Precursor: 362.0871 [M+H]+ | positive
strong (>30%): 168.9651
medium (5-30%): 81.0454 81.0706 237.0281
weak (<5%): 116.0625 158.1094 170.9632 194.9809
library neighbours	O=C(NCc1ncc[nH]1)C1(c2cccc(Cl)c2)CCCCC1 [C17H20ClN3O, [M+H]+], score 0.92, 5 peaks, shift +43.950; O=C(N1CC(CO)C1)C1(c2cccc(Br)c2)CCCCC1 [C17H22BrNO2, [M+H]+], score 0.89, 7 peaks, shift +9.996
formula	C17H20BrN3O
fragments	237.0281 C12H14Br+; 194.9809 C9H8Br+; 168.9651 C7H6Br+; 81.0706 C6H9+; 81.0454 C4H5N2+
smiles	O=C(NCc1ncc[nH]1)C1(c2cccc(Br)c2)CCCCC1
instrument	Bruker timsTOF Pro 2
collision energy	40 eV
ccs	180.7
